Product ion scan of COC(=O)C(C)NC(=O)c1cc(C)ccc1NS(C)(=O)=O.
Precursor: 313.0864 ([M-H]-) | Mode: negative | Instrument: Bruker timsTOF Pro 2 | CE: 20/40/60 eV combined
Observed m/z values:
(63.9636 : 4), (78.9866 : 13), (106.0669 : 23), (157.0776 : 4),
(159.0570 : 9), (159.0929 : 8), (173.0723 : 4), (175.0881 : 10),
(203.0831 : 61), (222.0470 : 4), (235.1092 : 11), (237.0708 : 9),
(281.0612 : 4), (313.0865 : 100)
Ion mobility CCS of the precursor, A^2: 171.0
